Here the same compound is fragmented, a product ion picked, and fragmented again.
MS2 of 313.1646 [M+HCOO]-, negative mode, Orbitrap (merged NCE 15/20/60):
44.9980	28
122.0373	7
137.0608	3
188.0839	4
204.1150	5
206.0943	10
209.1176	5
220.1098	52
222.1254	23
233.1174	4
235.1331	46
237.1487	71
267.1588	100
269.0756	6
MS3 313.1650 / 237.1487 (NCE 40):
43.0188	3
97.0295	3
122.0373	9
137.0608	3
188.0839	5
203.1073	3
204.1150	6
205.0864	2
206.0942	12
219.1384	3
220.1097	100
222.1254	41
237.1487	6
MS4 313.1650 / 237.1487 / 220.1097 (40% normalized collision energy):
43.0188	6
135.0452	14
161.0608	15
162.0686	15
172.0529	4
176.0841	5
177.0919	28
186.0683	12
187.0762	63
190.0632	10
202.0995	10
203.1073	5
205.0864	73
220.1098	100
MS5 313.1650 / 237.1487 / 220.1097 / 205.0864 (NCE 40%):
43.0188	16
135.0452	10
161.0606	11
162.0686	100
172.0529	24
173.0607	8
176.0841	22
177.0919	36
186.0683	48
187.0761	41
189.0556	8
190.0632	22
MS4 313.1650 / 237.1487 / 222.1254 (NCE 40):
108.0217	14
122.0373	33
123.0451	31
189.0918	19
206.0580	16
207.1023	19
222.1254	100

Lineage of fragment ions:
C16H25O6-, minus C2H4O3 gives C14H21O3-, minus CH5 gives C13H16O3-, minus CH3 gives C12H13O3-
C16H25O6-, minus C2H4O3 gives C14H21O3-, minus CH3 gives C13H18O3-
{"formula": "C15H24O4", "class": "Organic oxygen compounds > Organooxygen compounds > Carbonyl compounds", "np_class": "Terpenoids > Sesquiterpenoids", "smiles": "CC1=CC(=O)C2C(C)(C)CC(O)CC2(C)C1(O)CO", "name": "Ustusol b", "main_family": "Trichocomaceae"}
